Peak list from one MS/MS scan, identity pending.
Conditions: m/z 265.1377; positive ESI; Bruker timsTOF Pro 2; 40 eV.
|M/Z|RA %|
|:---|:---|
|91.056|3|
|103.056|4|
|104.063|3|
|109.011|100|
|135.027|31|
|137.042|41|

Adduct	[M+H]+
Neutral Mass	264.1296
Precursor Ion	C14H21N2OS+
Fragments	137.042 C8H9S+, 135.027 C8H7S+, 109.011 C6H5S+
Formula	C14H20N2OS
Rdbe	6
Groups	amide, tertiary amine, thioether, benzene ring, piperidine
Smiles	NC(=O)C1CCN(CCSc2ccccc2)CC1
Name	1-[2-(phenylsulfanyl)ethyl]piperidine-4-carboxamide
